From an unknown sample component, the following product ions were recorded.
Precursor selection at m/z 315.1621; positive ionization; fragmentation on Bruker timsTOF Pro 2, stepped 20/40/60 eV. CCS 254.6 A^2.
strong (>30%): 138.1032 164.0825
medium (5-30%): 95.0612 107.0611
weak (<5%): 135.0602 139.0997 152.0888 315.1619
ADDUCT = [M+H]+
FORMULA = C17H19FN4O
GROUPS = urea; benzene ring; aryl fluoride
SMILES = CN(CCc1cnccn1)C(=O)NC1CC1c1ccc(F)cc1
